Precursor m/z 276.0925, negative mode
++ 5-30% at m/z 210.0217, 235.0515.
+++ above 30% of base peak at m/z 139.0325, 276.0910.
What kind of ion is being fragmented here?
[M-H]-
Neutral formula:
C12H15N5OS
Any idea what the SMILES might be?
Cn1nccc1CNC(=O)c1cnc(NC2CC2)s1
Instrument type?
Orbitrap ID-X
CE:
NCE 20
